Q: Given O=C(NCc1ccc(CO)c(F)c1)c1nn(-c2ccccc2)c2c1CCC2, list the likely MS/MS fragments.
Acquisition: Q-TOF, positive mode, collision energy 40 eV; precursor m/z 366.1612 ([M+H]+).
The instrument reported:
[91.055, 3],[109.046, 5] "C7H6F+",[111.061, 8] "C7H8F+",[117.058, 2],[139.056, 3] "C8H8FO+",[183.092, 3],[211.087, 100]
